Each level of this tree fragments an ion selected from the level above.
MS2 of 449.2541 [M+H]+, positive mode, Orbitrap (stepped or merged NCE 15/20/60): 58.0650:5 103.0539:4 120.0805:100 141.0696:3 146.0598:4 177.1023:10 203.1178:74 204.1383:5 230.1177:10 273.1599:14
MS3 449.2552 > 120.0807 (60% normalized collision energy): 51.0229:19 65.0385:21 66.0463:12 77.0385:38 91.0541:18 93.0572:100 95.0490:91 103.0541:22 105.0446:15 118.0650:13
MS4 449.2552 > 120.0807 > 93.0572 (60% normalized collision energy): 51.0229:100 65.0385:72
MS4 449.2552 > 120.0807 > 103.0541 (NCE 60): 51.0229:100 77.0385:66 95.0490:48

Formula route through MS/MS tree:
C26H33N4O3+ -(C18H23N3O3)-> C8H10N+ -(C2H3)-> C6H7N+
C26H33N4O3+ -(C18H23N3O3)-> C8H10N+ -(H3N)-> C8H7+
Anyone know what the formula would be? C26H32N4O3
Canonical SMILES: c1cccc(C2CN(C(=O)NC(C)c3ccc(NC(=O)NC4CC4)cc3)C3CCOCC23)c1
